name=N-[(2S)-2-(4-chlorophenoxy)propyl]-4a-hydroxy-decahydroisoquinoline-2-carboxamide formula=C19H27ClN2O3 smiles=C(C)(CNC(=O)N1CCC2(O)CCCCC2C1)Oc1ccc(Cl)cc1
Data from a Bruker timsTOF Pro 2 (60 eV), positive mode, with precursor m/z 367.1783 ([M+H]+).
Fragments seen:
**intense** 122.0970 [C8H12N+] 93.0706 [C7H9+] 79.0551 [C6H7+] 91.0549 [C7H7+] 109.1019 [C8H13+] 77.0393 [C6H5+]
**moderate** 138.1285 [C9H16N+] 119.0859 [C9H11+]
